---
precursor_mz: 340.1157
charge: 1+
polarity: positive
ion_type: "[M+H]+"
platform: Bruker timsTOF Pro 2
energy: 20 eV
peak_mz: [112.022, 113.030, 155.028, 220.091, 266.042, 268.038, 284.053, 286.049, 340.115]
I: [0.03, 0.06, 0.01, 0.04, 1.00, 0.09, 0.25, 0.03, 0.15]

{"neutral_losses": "C4H8 (butene) to 284.053", "formula": "C15H21N3O2S2", "groups": "aniline nitrogen; pyridine; thiazole", "smiles": "Cc1csc(CN(C)c2ccc(S(=O)(=O)C(C)(C)C)nc2)n1"}
